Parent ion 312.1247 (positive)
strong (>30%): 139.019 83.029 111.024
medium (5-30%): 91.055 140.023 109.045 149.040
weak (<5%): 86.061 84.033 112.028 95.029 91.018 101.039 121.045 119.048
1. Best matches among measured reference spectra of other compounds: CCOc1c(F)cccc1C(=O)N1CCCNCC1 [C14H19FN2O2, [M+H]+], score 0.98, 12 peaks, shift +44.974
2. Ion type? [M+H]+
3. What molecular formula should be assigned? C15H18FNO5
4. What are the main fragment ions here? 139.019 C7H4FO2+, 111.024 C6H4FO+, 109.045 C7H6F+, 91.055 C7H7+, 83.029 C5H4F+
5. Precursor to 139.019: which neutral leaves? C8H15NO3
6. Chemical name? 2-[4-(2-ethoxy-3-fluorobenzoyl)morpholin-2-yl]acetic acid
7. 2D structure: CCOc1c(F)cccc1C(=O)N1CCOC(CC(=O)O)C1
8. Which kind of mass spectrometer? Bruker timsTOF Pro 2
9. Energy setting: 60 eV
10. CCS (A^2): 164.5
